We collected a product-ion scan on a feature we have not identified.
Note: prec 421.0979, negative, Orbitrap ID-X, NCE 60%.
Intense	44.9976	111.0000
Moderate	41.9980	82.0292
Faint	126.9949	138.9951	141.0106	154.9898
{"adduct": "[M+HCOO]-", "formula": "C19H18ClFN2O3", "smiles": "COc1ccc(Cl)cc1C(=O)NCC1CC(=O)N(c2ccc(F)cc2)C1"}
